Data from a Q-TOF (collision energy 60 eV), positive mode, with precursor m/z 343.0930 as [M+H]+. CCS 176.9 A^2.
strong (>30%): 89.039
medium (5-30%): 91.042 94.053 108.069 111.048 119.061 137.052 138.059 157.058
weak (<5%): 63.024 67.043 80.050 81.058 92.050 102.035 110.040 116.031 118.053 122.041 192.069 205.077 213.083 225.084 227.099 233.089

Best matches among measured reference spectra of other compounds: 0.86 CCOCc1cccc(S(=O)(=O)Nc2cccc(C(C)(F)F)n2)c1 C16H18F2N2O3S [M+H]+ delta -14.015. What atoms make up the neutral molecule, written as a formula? C15H16F2N2O3S. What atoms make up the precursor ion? C15H17F2N2O3S+. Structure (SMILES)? c1ccc(NS(=O)(=O)c2ccc(COC)cc2)nc1C(C)(F)F.
